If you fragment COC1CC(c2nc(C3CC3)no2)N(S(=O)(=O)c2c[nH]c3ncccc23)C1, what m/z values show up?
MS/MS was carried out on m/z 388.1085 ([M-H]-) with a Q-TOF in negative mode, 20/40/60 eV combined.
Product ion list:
115.0296 4
116.0374 35
117.0454 47
132.0325 14
179.9998 29
246.0347 3
278.0604 9
388.1083 100
